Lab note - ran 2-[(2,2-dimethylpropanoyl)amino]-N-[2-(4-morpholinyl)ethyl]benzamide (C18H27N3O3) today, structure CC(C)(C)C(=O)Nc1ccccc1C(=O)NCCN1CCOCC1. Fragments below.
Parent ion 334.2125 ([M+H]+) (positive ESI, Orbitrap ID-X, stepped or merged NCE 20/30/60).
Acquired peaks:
strong (>30%): 57.070 [C4H9+] 131.118 [C6H15N2O+] 204.102 [C12H14NO2+] 334.212 [C18H28N3O3+]
medium (5-30%): 114.091 [C6H12NO+] 160.112 [C11H14N+] 163.087 [C9H11N2O+] 247.144 [C14H19N2O2+]
weak (<5%): 119.060 [C7H7N2+] 120.044 [C7H6NO+] 145.089 [C10H11N+]
